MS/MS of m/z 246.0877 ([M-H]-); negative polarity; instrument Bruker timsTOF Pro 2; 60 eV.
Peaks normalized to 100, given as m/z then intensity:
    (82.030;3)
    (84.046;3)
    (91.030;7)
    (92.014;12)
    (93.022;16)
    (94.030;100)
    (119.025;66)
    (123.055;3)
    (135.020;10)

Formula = C12H13N3O3
Smiles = Cc1noc(C)c1CNC(=O)c1ccc(O)nc1
